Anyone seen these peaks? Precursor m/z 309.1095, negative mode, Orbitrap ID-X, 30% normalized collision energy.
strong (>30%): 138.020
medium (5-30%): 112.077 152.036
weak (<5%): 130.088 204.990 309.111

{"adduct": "[M-H]-", "formula": "C14H18N2O6", "rdbe": "7", "groups": "carboxylic acid; amide; nitro; benzene ring", "smiles": "CC(C)(CCC(=O)O)NC(=O)COc1ccc([N+](=O)[O-])cc1"}
